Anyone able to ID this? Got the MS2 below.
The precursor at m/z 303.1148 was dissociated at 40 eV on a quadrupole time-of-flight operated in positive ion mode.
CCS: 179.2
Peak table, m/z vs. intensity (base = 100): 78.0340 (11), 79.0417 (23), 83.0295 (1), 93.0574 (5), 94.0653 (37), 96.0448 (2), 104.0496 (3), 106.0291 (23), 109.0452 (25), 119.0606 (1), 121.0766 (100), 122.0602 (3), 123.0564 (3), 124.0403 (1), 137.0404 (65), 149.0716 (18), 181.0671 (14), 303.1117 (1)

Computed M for [M+H]+: 303.1148 - 1.0073 = 302.1075
Taking C16H15FN2O3 from the 50 candidates at 10 ppm (+2.8 ppm error, RDBE 10).
Product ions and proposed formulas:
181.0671 C10H10FO2+, loss of C6H6N2O
137.0404 C8H6FO+, loss of C8H10N2O2
109.0452 C7H6F+, loss of C9H10N2O3; fluorobenzyl
106.0291 C6H4NO+, loss of C10H12FNO2
79.0417 C5H5N+, loss of C11H11FNO3
78.0340 C5H4N+, loss of C11H12FNO3
Fragment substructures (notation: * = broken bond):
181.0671 *CCOC(=O)c1cc(C)cc(F)c1
137.0404 *C(=O)c1cc(C)cc(F)c1
109.0452 *c1cc(C)cc(F)c1
106.0291 *C(=O)c1ccncc1
The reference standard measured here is 2-[(pyridin-4-yl)formamido]ethyl 3-fluoro-5-methylbenzoate, C16H15FN2O3, Cc1cc(F)cc(C(=O)OCCNC(=O)c2ccncc2)c1.
